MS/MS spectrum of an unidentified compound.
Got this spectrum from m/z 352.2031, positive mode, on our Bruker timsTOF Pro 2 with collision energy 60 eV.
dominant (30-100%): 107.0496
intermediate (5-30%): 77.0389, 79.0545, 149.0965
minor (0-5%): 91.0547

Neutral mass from [M+H]+: 352.2031 - 1.0073 = 351.1958 Da.
Elemental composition C21H25N3O2 (+3.3 ppm, RDBE 11), picked from 30 formulas within 10 ppm.
Peak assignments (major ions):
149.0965 C10H13O+, loss of C11H13N3O
107.0496 C7H7O+, loss of C14H19N3O
79.0545 C6H7+, loss of C15H19N3O2
77.0389 C6H5+, loss of C15H21N3O2; phenyl
ID: Cc1ccc(-c2noc(CN(C)Cc3cccc(OC(C)C)c3)n2)cc1  FORMULA: C21H25N3O2
